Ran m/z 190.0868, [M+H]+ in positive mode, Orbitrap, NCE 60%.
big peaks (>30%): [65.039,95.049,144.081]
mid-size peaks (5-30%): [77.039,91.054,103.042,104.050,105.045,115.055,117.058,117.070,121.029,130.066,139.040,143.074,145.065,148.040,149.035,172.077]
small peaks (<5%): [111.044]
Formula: C11H11NO2
Smiles: O=C(O)c1ccc(N2CC=CC2)cc1
